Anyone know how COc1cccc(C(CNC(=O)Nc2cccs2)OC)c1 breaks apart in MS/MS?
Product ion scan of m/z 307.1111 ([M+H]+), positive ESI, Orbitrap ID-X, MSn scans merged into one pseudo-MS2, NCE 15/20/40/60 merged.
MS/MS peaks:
strong (>30%): 150.0912 [C9H12NO+] 275.0849 [C14H15N2O2S+]
medium (5-30%): 65.0384 [C5H5+] 67.0415 77.0384 [C6H5+] 90.0463 [C7H6+] 91.0541 [C7H7+] 100.0214 [C4H6NS+] 108.0568 [C7H8O+] 118.0412 [C8H6O+] 118.0649 [C8H8N+] 119.0728 [C8H9N+] 121.0646 [C8H9O+] 123.0803 [C8H11O+] 135.0678 [C8H9NO+] 153.0115 [C6H5N2OS+]
weak (<5%): 79.0541 [C6H7+] 95.0490 [C6H7O+] 103.0541 [C8H7+] 106.0650
